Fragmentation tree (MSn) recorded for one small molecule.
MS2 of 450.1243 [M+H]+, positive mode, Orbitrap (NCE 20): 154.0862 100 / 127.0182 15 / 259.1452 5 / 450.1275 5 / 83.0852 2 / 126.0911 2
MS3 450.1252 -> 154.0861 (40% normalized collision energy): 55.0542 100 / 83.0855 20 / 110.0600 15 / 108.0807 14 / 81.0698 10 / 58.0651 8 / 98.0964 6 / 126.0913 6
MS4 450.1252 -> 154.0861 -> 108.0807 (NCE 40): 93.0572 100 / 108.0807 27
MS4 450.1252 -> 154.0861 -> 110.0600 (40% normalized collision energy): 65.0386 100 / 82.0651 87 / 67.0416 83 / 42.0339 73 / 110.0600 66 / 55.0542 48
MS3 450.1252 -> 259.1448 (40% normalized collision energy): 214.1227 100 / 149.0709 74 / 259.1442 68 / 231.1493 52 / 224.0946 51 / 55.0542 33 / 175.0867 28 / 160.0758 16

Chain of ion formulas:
C21H25ClN3O4S+ -(C13H13ClN2O2S)-> C8H12NO2+ -(CH2O2)-> C7H10N+
C21H25ClN3O4S+ -(C13H13ClN2O2S)-> C8H12NO2+ -(C2H4O)-> C6H8NO+
C21H25ClN3O4S+ -(C6H6ClNO2S)-> C15H19N2O2+
1. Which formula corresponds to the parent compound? C21H24ClN3O4S
2. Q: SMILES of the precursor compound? CCC1CC(C(=O)Nc2ccc(C)c(S(=O)(=O)Nc3ccc(Cl)cc3)c2)CC(=O)N1
